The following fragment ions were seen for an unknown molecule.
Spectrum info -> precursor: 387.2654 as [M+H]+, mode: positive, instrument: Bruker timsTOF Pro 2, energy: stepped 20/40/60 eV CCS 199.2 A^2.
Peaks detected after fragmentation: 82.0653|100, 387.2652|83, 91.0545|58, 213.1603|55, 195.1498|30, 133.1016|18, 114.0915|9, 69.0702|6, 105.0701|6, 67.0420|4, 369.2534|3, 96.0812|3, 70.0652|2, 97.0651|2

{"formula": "C23H34N2O3", "smiles": "CC(C)C(CC(=O)N1CCC(O)(CNC(=O)C2(C)CCC2)C1)c1ccccc1"}
